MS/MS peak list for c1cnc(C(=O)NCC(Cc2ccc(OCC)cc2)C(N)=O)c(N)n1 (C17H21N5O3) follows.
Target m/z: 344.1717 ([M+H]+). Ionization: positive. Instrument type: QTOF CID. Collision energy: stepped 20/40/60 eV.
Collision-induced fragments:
peaks = [
    (77.0395,0.06,"C6H5+"),
    (94.0407,0.44,"C4H4N3+"),
    (105.0706,0.18,"C8H9+"),
    (107.0499,0.64,"C7H7O+"),
    (122.0355,0.32,"C5H4N3O+"),
    (133.0653,0.27,"C9H9O+"),
    (135.0809,0.38,"C9H11O+"),
    (139.0619,0.21,"C5H7N4O+"),
    (151.0620,0.42,"C6H7N4O+"),
    (161.0605,0.07,"C10H9O2+"),
    (189.0917,1.00,"C12H13O2+"),
    (327.1461,0.18,"C17H19N4O3+")
]
